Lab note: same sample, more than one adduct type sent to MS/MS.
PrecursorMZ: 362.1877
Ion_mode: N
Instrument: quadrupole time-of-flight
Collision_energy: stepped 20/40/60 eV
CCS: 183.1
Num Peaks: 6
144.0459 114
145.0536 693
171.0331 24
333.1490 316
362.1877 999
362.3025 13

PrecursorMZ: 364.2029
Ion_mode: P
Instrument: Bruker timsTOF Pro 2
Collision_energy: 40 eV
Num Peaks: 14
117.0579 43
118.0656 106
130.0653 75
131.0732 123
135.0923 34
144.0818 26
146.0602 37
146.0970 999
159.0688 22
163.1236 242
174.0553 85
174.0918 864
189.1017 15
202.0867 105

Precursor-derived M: 363.1950 from 362.1877 as [M-H]-; 363.1956 from 364.2029 as [M+H]+.
formula: C22H25N3O2
fragments: from the [M+H]+ precursor, 174.0918 C11H12NO+; 163.1236 C10H15N2+; 146.0970 C10H12N+; 131.0732 C9H9N+; 118.0656 C8H8N+
smiles: C1CCC1(CNC(=O)Cc1c[nH]c2cccc(OCC)c12)c1ccccn1
